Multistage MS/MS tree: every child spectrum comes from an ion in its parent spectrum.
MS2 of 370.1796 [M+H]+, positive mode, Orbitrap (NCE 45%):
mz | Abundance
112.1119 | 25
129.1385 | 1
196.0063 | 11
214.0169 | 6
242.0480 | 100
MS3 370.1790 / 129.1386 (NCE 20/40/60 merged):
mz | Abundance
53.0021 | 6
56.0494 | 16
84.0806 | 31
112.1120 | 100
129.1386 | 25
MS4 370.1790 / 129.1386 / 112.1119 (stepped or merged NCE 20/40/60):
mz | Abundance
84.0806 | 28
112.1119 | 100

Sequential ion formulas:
C17H28N3O4S+, minus C10H11NO4S gives C7H17N2+, minus H3N gives C7H14N+
Q: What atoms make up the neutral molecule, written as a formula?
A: C17H27N3O4S
Q: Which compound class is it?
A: Benzene and substituted derivatives / Benzoic acids and derivatives
Q: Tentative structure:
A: CCN1CCCC1CNC(=O)c1cc(S(=O)(=O)CC)c(N)cc1OC
Q: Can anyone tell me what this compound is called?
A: amisulpride
